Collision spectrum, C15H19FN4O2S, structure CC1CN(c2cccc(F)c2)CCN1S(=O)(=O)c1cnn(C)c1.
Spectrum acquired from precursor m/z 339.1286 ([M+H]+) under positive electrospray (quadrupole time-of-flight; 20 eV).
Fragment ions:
     Peak       M/Z     Abund
        1  194.1217       999
        2  138.0716       737
        3  339.1288       716
        4  193.1139       222
        5  257.0758        67
        6  152.0866        31
